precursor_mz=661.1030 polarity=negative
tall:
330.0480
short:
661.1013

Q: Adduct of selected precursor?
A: [2M-H]-
Q: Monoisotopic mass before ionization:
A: 331.0548
Q: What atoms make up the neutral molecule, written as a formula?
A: C13H17NO5S2
Q: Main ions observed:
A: 330.0480 C13H16NO5S2-
Q: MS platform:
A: Bruker timsTOF Pro 2
Q: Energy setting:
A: 20 eV
Q: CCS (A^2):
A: 235.5
